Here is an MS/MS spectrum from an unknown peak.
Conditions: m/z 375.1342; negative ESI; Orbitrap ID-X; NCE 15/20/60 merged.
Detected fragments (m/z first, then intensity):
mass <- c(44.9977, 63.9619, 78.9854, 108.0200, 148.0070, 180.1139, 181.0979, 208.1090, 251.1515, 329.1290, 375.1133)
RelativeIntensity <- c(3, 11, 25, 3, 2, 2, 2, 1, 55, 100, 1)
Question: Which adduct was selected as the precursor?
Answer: [M+HCOO]-
Question: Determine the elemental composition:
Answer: C13H22N4O4S
Question: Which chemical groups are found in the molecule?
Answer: amide, sulfonamide, pyrazole
Question: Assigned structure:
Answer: O1CCC(Cn2cc(NC(=O)CN(C)S(C)(=O)=O)cn2)CC1
